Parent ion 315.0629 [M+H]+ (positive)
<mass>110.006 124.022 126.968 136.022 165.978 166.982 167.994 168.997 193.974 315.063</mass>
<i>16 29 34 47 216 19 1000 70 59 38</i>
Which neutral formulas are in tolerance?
C16H14N2OS2 (+2.8 ppm), C14H11N4O3P (-4.0 ppm), C12H20ClFO2S2 (-6.7 ppm); 82 CHNOPSFCl formulas within 10 ppm
Formula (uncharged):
C16H14N2OS2
MS2 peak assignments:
193.974 C8H4NOS2+, 167.994 C7H6NS2+, 165.978 C7H4NS2+
Structure, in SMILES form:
c1cc(-c2ncc(C(=O)Nc3cc(C)ccc3C)s2)cs1
Instrument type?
Bruker timsTOF Pro 2
Energy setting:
40 eV
Collision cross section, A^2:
172.2
